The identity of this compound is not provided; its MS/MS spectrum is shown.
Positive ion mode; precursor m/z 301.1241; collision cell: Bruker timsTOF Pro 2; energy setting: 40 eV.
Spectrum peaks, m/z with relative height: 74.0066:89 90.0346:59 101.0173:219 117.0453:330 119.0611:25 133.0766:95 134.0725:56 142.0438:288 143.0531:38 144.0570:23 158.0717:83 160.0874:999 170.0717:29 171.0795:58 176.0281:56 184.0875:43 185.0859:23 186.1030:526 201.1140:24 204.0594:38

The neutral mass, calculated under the [M+H]+ assumption, is 301.1241 - 1.0073 = 300.1168 Da.
The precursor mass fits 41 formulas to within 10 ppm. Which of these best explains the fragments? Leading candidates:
C11H17FN6OS -0.1 ppm, 98%
C14H16N6S +3.7 ppm, 96%
C8H18F2N6O2S -3.9 ppm, 80%
C12H18FN4O2P +5.6 ppm, 87%
C11H14F2N6O2 +7.3 ppm, 77%
Parsimony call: C14H16N6S (+3.7 ppm, RDBE 10) beats C11H17FN6OS, which covers the fragments equally but needs more heteroatom kinds.
With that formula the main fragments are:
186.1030 C11H12N3+, loss of C3H5N3S
160.0874 C9H10N3+, loss of C5H7N3S
158.0717 C9H8N3+, loss of C5H9N3S
142.0438 C5H8N3S+, loss of C9H9N3
133.0766 C8H9N2+, loss of C6H8N4S
117.0453 C7H5N2+, loss of C7H12N4S
101.0173 C3H5N2S+, loss of C11H12N4
Product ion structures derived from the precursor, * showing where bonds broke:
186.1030 *CCN(CC*)c1cc(C#N)cc(C)n1
117.0453 *c1cc(C#N)cc(C)n1
101.0173 *c1nc(C)ns1
Spectrum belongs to 2-methyl-6-[4-(3-methyl-1,2,4-thiadiazol-5-yl)piperazin-1-yl]pyridine-4-carbonitrile (C14H16N6S); structure given as Cc1cc(C#N)cc(N2CCN(c3nc(C)ns3)CC2)n1.
